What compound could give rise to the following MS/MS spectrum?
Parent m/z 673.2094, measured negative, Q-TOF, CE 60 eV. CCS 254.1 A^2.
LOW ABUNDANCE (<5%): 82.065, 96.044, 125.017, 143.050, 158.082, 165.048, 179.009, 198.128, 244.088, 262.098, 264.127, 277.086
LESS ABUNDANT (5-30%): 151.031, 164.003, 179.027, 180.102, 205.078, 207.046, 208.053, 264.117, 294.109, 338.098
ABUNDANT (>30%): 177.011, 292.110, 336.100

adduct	[2M-H]-
formula	C17H20ClNO4
groups	carboxylic acid, amide, benzene ring, aryl chloride
smiles	O=C(O)CN(C(=O)C1CC1c1cccc(Cl)c1)C1CCOCC1
